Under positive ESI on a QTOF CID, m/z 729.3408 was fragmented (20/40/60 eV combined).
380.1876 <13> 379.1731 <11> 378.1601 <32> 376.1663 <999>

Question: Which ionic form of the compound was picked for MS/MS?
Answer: [2M+Na]+
Question: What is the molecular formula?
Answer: C17H27N3O3S
